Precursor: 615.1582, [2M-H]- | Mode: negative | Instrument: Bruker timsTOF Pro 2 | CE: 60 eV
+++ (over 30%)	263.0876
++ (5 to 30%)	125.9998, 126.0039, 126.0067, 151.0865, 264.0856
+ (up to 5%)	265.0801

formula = C14H16N2O4S
precursor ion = C28H31N4O8S2-
fragments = 151.0865 C8H11N2O-
smiles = CCc1noc(CC)c1CNC(=O)c1ccc(C(=O)O)s1
name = 5-{[(3,5-diethyl-1,2-oxazol-4-yl)methyl]carbamoyl}thiophene-2-carboxylic acid
